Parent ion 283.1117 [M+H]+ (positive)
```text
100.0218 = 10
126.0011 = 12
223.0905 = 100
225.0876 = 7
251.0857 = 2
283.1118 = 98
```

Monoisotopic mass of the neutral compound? 282.1038
Molecular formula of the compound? C13H18N2O3S
SMILES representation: C1CCC(NC(=O)c2cnc(C)s2)(C(=O)OC)CC1
Instrument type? Bruker timsTOF Pro 2
CE: 20 eV
Collision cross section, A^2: 170.9
